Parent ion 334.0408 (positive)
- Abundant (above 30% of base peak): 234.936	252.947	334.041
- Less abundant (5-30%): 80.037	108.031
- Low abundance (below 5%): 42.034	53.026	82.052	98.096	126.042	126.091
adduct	[M+H]+
formula	C11H16IN3O
smiles	CC1CCCN(C(=O)c2nn(C)cc2I)C1
instrument	Orbitrap ID-X
collision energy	stepped or merged NCE 20/30/45/60
